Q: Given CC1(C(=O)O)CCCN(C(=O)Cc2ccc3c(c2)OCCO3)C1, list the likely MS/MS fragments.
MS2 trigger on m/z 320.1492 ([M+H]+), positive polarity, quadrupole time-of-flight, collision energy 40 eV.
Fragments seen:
m/z,intensité %
98.0971,67
121.0655,3
123.0448,3
126.0919,7
144.1027,14
149.0604,100
274.1451,3
Ion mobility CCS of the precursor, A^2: 174.2
